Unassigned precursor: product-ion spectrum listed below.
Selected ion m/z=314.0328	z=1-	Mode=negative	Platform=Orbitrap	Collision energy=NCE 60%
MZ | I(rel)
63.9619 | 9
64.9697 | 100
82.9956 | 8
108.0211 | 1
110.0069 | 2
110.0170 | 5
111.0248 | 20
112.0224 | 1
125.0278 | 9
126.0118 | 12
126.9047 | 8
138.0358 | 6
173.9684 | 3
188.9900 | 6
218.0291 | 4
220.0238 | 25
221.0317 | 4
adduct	[M-H]-
formula	C13H14FNO3S2
groups	sulfonamide, benzene ring, thiophene, aryl fluoride
smiles	CCOc1ccc(S(=O)(=O)NCc2ccsc2)cc1F
